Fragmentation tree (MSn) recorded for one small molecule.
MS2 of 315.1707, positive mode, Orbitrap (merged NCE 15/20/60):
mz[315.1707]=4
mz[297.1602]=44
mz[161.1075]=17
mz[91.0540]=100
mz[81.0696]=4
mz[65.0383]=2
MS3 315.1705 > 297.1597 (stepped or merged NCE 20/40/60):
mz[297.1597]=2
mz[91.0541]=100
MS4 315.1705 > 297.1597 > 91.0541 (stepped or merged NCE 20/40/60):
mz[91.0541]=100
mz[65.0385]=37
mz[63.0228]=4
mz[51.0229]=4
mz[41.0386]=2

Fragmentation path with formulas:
C18H23N2O3+ -(H2O)-> C18H21N2O2+ -(C11H14N2O2)-> C7H7+
Ion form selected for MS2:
[M+H]+
Neutral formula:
C18H22N2O3
Structure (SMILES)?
N#CCCN(Cc1ccccc1)C(=O)C1CCCCC1C(=O)O
